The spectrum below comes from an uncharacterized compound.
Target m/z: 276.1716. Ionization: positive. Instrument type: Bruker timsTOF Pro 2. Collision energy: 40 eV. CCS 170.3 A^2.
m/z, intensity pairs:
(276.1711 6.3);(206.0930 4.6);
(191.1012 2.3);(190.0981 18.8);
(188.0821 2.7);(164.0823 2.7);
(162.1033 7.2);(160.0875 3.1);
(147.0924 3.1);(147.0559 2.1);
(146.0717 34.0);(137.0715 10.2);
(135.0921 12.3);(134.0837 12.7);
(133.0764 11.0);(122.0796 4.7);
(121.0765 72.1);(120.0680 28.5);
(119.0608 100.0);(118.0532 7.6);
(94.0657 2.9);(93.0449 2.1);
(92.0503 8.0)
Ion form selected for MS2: [M+H]+. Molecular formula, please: C15H21N3O2. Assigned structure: CCC1(C)COCCN1C(=O)c1ccnc(C2CC2)n1.
